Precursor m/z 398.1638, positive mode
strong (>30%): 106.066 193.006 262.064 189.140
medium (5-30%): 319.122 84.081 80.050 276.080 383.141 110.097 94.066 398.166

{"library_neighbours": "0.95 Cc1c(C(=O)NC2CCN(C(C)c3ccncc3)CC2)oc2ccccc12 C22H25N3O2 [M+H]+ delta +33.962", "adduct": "[M+H]+", "formula": "C22H24ClN3O2", "fragments": "193.006 C10H6ClO2+; 189.140 C12H17N2+; 106.066 C7H8N+", "diagnostic_ions": "84.081 = tetrahydropyridinium (piperidine type)", "smiles": "Cc1c(C(=O)NC2CCN(C(C)c3ccncc3)CC2)oc2ccc(Cl)cc12", "instrument": "Bruker timsTOF Pro 2", "collision_energy": "40 eV", "ccs": "200.8"}
